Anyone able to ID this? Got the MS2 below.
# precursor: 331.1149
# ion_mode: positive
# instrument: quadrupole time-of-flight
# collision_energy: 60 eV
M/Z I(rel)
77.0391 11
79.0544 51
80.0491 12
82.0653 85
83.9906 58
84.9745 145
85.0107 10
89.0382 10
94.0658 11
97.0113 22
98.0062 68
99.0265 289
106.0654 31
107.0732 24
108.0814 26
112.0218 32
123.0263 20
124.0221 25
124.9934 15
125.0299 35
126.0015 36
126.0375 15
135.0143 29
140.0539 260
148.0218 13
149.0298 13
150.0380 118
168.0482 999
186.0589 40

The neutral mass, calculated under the [M+H]+ assumption, is 331.1149 - 1.0073 = 330.1076 Da.
We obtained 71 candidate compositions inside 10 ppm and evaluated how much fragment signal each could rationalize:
C12H16F2N6OS +0.6 ppm, 100%
C14H22N2O3S2 +1.3 ppm, 100%
C14H20ClFN4S -1.5 ppm, 98%
C9H17F3N6O2S -2.9 ppm, 97%
C10H21F2N4O2PS -4.4 ppm, 99%
Result: C14H22N2O3S2 (+1.3 ppm, RDBE 5). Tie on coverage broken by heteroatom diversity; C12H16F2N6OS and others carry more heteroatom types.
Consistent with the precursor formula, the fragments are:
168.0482 C8H10NOS+, loss of C6H13NO2S
150.0380 C8H8NS+, loss of C6H15NO3S
140.0539 C7H10NS+, loss of C7H13NO3S
99.0265 C5H7S+, loss of C9H16N2O3S
98.0062 C4H4NS+, loss of C10H19NO3S
84.9745 C3HOS+, loss of C11H22N2O2S
82.0653 C5H8N+, loss of C9H15NO3S2
The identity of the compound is CC(C)Cc1nc(C(=O)N2CCC(C)S(=O)(=O)CC2)cs1, formula C14H22N2O3S2.
